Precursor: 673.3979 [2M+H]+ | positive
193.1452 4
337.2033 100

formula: C20H24N4O
fragments: 337.2033 C20H25N4O+, 193.1452 C10H17N4+
groups: amide; benzene ring; piperidine
smiles: Cc1ccc(NC2CCN(C(=O)C3CCc4ccccc43)CC2)nn1
instrument: Bruker timsTOF Pro 2
collision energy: 40 eV
ccs: 251.6
